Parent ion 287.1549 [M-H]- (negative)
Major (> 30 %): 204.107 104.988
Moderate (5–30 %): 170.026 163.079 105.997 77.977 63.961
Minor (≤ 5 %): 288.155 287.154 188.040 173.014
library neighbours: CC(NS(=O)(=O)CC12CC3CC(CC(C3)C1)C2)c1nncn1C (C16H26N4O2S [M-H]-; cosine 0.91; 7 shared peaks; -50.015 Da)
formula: C12H24N4O2S
precursor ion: C12H23N4O2S-
fragments: 204.107 C9H18NO2S-, 173.014 C4H5N4O2S-, 163.079 C7H15O2S-, 105.997 C2H4NO2S-, 77.977 CH2O2S-, 63.961 O2S-
smiles: CC(NS(=O)(=O)CC(C)C(C)(C)C)c1nncn1C
instrument: Bruker timsTOF Pro 2
collision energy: 40 eV
ccs: 180.8
